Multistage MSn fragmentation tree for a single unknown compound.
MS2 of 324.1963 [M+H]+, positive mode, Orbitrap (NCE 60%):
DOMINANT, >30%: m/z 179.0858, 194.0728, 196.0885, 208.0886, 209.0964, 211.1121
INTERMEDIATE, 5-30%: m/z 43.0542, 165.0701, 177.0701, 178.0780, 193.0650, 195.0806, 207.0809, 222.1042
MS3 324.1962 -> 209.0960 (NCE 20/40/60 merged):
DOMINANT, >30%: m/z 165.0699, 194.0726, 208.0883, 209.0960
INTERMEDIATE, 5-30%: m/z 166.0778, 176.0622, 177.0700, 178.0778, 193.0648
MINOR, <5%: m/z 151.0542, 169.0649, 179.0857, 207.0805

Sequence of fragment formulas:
C21H26NO2+ -(C6H13NO)-> C15H13O+
formula: C21H25NO2
name: 1-[5-(4-METHOXYPHENYL)-1-METHYL-1,2,3,4-TETRAHYDROISOQUINOLIN-2-YL]BUTAN-1-ONE
smiles: CCCC(=O)N1CCc2c(-c3ccc(OC)cc3)cccc2C1C
